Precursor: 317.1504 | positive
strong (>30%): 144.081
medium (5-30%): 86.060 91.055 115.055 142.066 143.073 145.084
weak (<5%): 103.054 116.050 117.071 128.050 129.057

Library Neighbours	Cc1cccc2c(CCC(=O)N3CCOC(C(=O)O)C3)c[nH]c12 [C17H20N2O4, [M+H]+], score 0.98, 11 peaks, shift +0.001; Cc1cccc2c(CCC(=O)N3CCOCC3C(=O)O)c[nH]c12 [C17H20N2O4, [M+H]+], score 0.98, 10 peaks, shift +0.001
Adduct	[M+H]+
Formula	C17H20N2O4
Name	4-[3-(5-methyl-1H-indol-3-yl)propanoyl]morpholine-2-carboxylic acid
Smiles	Cc1ccc2[nH]cc(CCC(=O)N3CCOC(C(=O)O)C3)c2c1
Instrument	Bruker timsTOF Pro 2
Collision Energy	60 eV
Ccs	165.3
